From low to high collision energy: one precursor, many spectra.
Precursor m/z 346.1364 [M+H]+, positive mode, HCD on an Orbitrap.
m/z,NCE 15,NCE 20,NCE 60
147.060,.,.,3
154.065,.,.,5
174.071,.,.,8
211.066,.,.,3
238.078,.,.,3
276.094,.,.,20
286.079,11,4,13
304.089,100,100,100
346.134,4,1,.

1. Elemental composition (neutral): C18H17F2N3O2
2. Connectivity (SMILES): Cc1ccc(-c2cc(C(F)F)n3ncc(C(=O)OC(C)C)c3n2)cc1
